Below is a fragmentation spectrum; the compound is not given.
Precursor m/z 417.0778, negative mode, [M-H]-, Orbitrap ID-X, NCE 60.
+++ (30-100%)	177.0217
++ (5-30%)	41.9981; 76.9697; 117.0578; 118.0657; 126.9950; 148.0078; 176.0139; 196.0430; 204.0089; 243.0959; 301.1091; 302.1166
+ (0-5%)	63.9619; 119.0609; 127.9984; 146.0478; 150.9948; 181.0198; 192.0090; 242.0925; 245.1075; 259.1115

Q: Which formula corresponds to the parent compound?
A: C19H19ClN4O3S
Q: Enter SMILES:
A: CC(NC(=O)c1cn[nH]c1-c1ccc(Cl)cc1)c1cccc(NS(C)(=O)=O)c1
